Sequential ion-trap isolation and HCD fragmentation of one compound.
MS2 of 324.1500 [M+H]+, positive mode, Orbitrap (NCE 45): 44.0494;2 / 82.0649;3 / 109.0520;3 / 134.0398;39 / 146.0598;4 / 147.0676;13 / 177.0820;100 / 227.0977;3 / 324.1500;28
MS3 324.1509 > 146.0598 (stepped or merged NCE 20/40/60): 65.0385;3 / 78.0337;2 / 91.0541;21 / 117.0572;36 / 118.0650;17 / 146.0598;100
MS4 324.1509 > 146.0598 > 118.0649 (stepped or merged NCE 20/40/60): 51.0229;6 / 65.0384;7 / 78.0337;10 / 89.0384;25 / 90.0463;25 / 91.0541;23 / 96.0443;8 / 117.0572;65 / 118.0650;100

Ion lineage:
C19H19FN3O+ -(C10H11FN2)-> C9H8NO+ -(CO)-> C8H8N+
Question: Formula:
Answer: C19H18FN3O
Question: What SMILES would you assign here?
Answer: N#Cc1ccc(CN2CC3CC(C2)c2cccc(=O)n2C3)c(F)c1
